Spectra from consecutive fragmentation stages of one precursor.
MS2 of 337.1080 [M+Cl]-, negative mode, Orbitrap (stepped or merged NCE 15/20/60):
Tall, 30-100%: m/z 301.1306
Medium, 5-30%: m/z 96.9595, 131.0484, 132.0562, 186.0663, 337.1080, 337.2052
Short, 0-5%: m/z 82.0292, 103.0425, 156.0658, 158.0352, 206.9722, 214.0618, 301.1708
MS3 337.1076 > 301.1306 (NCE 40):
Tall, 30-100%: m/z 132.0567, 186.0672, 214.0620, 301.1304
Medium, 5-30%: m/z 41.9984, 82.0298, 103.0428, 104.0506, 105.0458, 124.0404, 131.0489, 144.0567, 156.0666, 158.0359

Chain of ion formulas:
C15H18ClN4O3- -(ClH)-> C15H17N4O3-
Formula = C15H18N4O3
Smiles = COCCN1CC(C(=O)Nc2ccc3[nH]ncc3c2)CC1=O
